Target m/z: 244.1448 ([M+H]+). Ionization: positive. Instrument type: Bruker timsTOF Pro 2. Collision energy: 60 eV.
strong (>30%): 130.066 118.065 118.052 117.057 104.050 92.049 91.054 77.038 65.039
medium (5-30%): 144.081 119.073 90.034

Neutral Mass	243.1372
Candidate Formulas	C6H19ClFN7 (+0.3 ppm), C14H17N3O (+1.5 ppm), C12H22NO2P (-5.3 ppm), C7H14FN9 (+7.8 ppm), C8H19F2N3O3 (-7.9 ppm); 8 CHNOPSFCl formulas within 10 ppm
Formula	C14H17N3O
Smiles	Cc1nnc(-c2cccc(NCC3CC3C)c2)o1
